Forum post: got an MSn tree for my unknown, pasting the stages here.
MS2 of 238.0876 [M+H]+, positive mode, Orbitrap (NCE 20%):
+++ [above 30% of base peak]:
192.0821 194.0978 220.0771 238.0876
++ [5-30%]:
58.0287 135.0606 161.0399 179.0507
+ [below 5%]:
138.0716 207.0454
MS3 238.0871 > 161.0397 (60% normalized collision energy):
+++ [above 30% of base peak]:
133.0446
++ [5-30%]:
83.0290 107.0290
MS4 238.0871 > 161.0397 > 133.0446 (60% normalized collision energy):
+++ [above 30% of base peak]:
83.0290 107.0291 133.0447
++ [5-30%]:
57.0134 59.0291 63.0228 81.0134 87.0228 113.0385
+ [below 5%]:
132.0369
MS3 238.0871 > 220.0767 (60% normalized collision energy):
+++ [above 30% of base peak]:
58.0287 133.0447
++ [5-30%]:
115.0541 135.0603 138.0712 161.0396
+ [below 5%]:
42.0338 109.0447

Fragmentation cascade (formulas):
C12H13FNO3+ -(C2H7NO2)-> C10H6FO+ -(CO)-> C9H6F+
C12H13FNO3+ -(H2O)-> C12H11FNO2+
Question: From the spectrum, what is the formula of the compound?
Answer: C12H12FNO3
Question: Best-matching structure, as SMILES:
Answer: CN1C(=O)CC(C(=O)O)C1c1ccc(F)cc1
